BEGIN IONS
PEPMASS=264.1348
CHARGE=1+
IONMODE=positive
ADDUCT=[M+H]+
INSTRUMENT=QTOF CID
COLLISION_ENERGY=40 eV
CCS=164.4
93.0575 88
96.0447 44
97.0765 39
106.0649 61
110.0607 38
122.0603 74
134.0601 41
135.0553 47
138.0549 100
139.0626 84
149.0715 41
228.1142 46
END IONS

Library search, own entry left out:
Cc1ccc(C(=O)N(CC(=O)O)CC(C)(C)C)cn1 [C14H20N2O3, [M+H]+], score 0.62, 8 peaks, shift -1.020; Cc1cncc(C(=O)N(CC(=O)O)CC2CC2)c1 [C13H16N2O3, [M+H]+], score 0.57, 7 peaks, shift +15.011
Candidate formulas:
C13H17N3O3 (+2.0 ppm), C11H22NO4P (-4.3 ppm), C8H17F4N3O2 (+7.0 ppm), C11H14FN7 (-7.4 ppm), C13H20ClF2N (+8.7 ppm); 11 CHNOPSFCl formulas within 10 ppm
Give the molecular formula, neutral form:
C13H17N3O3
How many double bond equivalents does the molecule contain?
7
Please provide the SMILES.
Cc1ccc(OCc2nnc(C(C)C)o2)c(CO)n1
